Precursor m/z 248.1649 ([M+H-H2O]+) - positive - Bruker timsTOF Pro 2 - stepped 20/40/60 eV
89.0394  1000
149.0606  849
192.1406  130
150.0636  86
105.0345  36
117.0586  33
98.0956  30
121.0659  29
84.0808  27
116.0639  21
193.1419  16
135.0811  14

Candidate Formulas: C15H23NO3 (+1.5 ppm), C13H25F2NS (+2.3 ppm), C10H24ClN5O (+4.7 ppm), C9H24N5O2P (+5.4 ppm), C13H20FN5 (-7.9 ppm); 8 CHNOPSFCl formulas within 10 ppm
Formula: C15H23NO3
Smiles: CCN(CC(C)(C)O)C(=O)c1ccc(COC)cc1
